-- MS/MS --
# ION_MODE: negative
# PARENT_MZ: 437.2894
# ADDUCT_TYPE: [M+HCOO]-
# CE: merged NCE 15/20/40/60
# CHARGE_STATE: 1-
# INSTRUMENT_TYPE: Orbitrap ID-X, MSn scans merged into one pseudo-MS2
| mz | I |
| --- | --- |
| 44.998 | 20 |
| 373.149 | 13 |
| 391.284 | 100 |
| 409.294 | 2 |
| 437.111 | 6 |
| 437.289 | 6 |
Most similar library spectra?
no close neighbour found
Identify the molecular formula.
C24H40O4
Elemental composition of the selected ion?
C25H41O6-
Annotated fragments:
391.284 C24H39O4-, 44.998 CHO2-
Molecule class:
Bile acids, alcohols and derivatives
How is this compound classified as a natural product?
Terpenoids > Steroids
Structure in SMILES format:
CC(CCC(=O)O)C1CCC2C3C(O)CC4CC(O)CCC4(C)C3CCC12C
